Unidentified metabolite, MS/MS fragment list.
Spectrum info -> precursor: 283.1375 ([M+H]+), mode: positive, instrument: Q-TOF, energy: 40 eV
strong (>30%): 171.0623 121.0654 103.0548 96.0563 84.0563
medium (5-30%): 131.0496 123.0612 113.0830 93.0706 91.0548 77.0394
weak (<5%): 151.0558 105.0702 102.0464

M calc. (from [M+H]+): 283.1375 - 1.0073 = 282.1302 Da
Formula: C13H16F2N4O, +3.6 ppm, RDBE 7 (one of 21 candidates at 10 ppm).
Annotated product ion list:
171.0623 C9H9F2O+, loss of C4H8N4
131.0496 C9H7O+, loss of C4H10F2N4
121.0654 C8H9O+, loss of C5H8F2N4
113.0830 C4H9N4+, loss of C9H8F2O
84.0563 C3H6N3+, loss of C10H11F2NO
Possible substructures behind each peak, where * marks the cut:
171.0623 *C(C)c1cccc(OC(F)F)c1
121.0654 *Oc1cccc(C(*)C)c1
113.0830 *NCc1ncnn1C
84.0563 *c1ncnn1C
Compound: {1-[3-(difluoromethoxy)phenyl]ethyl}[(1-methyl-1H-1,2,4-triazol-5-yl)methyl]amine. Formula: C13H16F2N4O. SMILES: CC(NCc1ncnn1C)c1cccc(OC(F)F)c1.
